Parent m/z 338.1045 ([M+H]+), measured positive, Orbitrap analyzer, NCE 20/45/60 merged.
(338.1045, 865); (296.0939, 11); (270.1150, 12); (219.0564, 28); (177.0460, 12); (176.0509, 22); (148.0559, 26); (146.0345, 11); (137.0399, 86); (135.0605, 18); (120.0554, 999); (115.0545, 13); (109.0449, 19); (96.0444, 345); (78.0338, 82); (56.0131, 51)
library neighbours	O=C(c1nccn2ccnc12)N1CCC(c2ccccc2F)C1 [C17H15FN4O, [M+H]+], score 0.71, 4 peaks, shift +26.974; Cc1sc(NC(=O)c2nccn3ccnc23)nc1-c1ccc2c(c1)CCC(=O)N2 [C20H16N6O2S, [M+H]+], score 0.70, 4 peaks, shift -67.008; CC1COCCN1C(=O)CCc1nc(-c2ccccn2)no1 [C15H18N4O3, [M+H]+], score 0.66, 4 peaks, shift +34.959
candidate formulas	C13H17F2NO7 (-0.3 ppm), C10H20N5O4PS (-0.4 ppm), C17H12FN5O2 (-0.8 ppm), C10H18F3NO8 (-3.6 ppm), C11H18Cl2FN7 (-3.7 ppm); 38 CHNOPSFCl formulas within 5 ppm
formula	C17H12FN5O2
fragments	120.0554 C6H6N3+; 78.0338 C5H4N+
smiles	Cc1ccc(-c2nnc(Cc3nc(-c4ccccn4)no3)o2)cc1F
